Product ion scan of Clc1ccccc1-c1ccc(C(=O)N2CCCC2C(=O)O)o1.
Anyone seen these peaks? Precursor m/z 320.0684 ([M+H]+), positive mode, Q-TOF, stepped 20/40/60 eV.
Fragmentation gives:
(320.0689, 7) (C16H15ClNO4+);(274.0635, 22) (C15H13ClNO2+);(205.0056, 84) (C11H6ClO2+);(149.0156, 100) (C9H6Cl+);(114.0467, 7) (C9H6+);(70.0659, 2) (C4H8N+)
Ion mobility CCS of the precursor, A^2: 242.8
